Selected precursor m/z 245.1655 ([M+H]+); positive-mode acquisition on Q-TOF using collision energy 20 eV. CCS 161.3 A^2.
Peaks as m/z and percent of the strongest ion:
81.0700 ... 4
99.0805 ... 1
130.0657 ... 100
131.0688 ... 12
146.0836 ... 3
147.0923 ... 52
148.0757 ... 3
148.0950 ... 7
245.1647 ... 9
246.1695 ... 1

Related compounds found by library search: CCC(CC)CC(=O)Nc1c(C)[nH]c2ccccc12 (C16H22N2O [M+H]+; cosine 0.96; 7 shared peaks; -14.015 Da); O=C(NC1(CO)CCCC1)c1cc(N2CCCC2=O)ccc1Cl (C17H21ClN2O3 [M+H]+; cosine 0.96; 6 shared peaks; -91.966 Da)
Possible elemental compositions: C12H21FN2O2 (-2.0 ppm), C15H20N2O (+2.7 ppm), C14H25ClO (-4.8 ppm), C10H20F4N2 (+8.0 ppm); 6 CHNOPSFCl formulas within 10 ppm
Candidate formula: C15H20N2O
Precursor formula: C15H21N2O+
Precursor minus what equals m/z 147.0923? C6H10O
Which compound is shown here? 4-methyl-N-(2-methyl-1H-indol-3-yl)pentanamide
2D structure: Cc1[nH]c2ccccc2c1NC(=O)CCC(C)C
